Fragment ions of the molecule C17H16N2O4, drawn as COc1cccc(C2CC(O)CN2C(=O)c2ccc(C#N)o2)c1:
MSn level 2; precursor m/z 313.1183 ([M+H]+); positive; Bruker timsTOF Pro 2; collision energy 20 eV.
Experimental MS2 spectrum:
ions <- data.frame(mz = c(120.0087, 135.0811, 144.0576, 159.0812, 161.0352, 179.0460, 205.0619, 252.1033, 295.1099, 313.1192),
  I = c(9, 3, 13, 100, 6, 32, 17, 3, 4, 22))
